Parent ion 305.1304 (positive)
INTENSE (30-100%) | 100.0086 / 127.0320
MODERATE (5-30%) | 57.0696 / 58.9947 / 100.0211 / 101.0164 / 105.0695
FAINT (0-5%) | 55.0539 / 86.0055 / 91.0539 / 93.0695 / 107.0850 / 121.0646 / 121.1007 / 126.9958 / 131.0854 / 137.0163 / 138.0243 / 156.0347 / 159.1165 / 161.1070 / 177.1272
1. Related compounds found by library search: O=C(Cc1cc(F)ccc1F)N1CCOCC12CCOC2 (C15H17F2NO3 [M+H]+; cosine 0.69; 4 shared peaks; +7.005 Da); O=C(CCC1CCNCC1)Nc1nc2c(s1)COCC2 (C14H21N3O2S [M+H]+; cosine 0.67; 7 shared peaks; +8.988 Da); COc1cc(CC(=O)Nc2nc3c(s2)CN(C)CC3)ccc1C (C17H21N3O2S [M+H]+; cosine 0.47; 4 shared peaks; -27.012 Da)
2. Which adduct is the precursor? [M+H]+
3. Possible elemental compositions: C11H20F4N2OS (-0.4 ppm), C11H21ClN6S (-1.9 ppm), C16H17FN2O3 (+2.6 ppm), C16H20N2O2S (-4.7 ppm), C8H21FN4O5S (+4.8 ppm); 21 CHNOPSFCl formulas within 5 ppm
4. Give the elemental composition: C16H20N2O2S
5. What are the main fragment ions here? 177.1272 C12H17O+; 127.0320 C5H7N2S+; 105.0695 C8H9+; 101.0164 C3H5N2S+; 100.0086 C3H4N2S+; 91.0539 C7H7+; 57.0696 C4H9+
6. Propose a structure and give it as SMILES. CC(Oc1ccc(C(C)(C)C)cc1)C(=O)Nc1nccs1
7. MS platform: Orbitrap ID-X
8. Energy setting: NCE 60
